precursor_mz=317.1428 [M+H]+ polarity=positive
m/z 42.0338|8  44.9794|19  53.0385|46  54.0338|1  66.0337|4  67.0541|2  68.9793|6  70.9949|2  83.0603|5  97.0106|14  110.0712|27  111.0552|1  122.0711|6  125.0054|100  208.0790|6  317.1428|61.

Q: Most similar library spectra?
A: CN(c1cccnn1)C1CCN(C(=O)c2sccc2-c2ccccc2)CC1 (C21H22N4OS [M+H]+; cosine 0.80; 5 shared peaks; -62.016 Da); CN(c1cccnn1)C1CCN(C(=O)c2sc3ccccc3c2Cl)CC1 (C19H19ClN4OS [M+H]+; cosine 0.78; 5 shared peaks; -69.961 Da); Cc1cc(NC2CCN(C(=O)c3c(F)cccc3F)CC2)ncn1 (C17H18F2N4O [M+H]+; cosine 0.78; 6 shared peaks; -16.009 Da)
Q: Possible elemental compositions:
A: C16H20N4OS (-0.8 ppm), C14H22FN2O3P (+1.0 ppm), C18H21ClN2O (+4.1 ppm); 22 CHNOPSFCl formulas within 5 ppm
Q: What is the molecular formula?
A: C16H20N4OS
Q: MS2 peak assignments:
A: 125.0054 C6H5OS+; 110.0712 C5H8N3+; 53.0385 C4H5+
Q: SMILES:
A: Cc1csc(C(=O)N2CCC(Nc3cc(C)ncn3)CC2)c1
Q: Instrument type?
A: Orbitrap ID-X, MSn scans merged into one pseudo-MS2
Q: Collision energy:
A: merged NCE 20/40/45/60
